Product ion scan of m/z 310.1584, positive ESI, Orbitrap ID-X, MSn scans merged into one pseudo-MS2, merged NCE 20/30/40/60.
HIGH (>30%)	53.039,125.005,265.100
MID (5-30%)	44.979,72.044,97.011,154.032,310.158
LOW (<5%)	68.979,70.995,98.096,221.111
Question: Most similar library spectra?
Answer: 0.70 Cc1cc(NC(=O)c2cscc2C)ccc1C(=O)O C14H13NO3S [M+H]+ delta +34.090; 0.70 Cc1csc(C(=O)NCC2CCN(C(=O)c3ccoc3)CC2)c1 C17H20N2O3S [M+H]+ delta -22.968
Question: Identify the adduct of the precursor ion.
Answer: [M+H]+
Question: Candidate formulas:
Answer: C15H23N3O2S (+0.1 ppm), C10H24ClN7S (+2.8 ppm), C12H21F2N3O4 (+3.6 ppm); 11 CHNOPSFCl formulas within 5 ppm
Question: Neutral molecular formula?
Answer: C15H23N3O2S
Question: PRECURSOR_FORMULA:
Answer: C15H24N3O2S+
Question: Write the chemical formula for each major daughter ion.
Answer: 265.100 C13H17N2O2S+, 125.005 C6H5OS+, 97.011 C5H5S+, 72.044 C3H6NO+, 53.039 C4H5+
Question: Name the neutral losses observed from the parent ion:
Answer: C2H7N (dimethylamine or ethylamine) to 265.100
Question: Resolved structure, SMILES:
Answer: Cc1csc(C(=O)NCC2CCN(C(=O)N(C)C)CC2)c1
